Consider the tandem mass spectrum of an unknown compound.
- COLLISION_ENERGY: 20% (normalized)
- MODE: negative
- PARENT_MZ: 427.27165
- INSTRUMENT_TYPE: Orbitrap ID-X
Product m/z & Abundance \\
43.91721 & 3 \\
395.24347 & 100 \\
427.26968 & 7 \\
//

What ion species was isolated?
[M+HCOO]-
Neutral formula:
C23H34N4O
Top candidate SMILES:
N1(CCCNC(=O)c2cc(-c3ccc(C)c(C)c3)[nH]c2C)CCN(CC)CC1
Which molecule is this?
5-(3,4-dimethylphenyl)-N-[3-(4-ethylpiperazin-1-yl)propyl]-2-methyl-1H-pyrrole-3-carboxamide
